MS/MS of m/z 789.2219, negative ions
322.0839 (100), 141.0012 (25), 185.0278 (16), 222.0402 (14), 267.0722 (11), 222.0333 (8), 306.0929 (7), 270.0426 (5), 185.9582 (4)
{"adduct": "[2M-H]-", "formula": "C17H21N3O6S", "smiles": "CCOc1ccc(S(=O)(=O)Nc2ccn(C3CCOCC3)n2)cc1C(=O)O", "instrument": "Bruker timsTOF Pro 2", "collision_energy": "60 eV", "ccs": "251.2"}
